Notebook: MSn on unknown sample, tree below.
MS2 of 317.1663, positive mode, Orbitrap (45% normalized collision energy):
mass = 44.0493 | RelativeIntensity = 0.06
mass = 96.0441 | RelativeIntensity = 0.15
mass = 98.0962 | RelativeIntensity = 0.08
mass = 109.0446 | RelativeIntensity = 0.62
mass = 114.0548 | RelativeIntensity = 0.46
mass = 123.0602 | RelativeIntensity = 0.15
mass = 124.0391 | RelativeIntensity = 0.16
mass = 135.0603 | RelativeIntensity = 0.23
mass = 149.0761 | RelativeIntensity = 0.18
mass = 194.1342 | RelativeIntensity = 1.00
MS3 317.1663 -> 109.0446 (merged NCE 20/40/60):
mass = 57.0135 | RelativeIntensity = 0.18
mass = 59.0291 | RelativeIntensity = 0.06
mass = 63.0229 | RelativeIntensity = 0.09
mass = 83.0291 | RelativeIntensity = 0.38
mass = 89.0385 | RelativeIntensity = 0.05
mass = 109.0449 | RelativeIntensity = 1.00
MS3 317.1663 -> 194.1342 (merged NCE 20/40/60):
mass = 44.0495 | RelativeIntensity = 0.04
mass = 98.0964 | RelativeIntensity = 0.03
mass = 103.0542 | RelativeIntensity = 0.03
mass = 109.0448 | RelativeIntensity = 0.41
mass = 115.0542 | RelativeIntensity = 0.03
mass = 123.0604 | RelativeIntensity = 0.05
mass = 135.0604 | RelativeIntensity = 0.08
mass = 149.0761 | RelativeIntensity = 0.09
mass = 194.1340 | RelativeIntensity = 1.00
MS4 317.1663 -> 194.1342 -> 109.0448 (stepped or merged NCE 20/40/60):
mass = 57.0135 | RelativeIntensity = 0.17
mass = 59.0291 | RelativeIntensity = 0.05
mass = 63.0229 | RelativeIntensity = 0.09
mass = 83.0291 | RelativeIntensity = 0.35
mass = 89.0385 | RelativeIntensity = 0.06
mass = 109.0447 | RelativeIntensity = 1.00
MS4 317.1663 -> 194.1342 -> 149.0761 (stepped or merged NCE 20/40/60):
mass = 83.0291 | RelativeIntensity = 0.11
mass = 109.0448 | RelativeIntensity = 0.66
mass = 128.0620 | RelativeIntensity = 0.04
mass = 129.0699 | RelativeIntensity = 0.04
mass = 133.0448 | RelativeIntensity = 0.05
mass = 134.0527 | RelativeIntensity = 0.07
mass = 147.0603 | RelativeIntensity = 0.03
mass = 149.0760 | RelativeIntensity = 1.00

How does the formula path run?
C18H22FN2O2+ -(C11H16N2O2)-> C7H6F+
C18H22FN2O2+ -(C6H5NO2)-> C12H17FN+ -(C5H11N)-> C7H6F+
C18H22FN2O2+ -(C6H5NO2)-> C12H17FN+ -(C2H7N)-> C10H10F+
Adduct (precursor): [M+H]+
What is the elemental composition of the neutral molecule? C18H21FN2O2
What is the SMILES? Cc1cc(CC(=O)N2CCCC(c3ccc(F)cc3)CC2)no1
